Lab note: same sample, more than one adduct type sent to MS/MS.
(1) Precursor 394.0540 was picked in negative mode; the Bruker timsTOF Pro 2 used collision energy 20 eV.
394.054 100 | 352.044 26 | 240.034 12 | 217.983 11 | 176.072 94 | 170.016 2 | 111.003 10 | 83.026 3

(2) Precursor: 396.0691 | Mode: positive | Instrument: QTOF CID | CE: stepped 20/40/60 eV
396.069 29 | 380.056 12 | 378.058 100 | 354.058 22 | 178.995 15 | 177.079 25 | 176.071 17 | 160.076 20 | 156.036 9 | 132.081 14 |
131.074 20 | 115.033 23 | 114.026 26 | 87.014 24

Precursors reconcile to 395.0613 from 394.0540 as [M-H]-, 395.0618 from 396.0691 as [M+H]+.
Provide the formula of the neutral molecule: C16H17N3O5S2
Assign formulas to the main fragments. from the [M-H]- precursor, 352.044 C14H14N3O4S2-; 240.034 C10H10NO4S-; 176.072 C10H10NO2-; 111.003 C4H3N2S-
Structural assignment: O=S(=O)(c1sc(NC(C)=O)nc1C)N1CCCc2cc(C(=O)O)ccc21
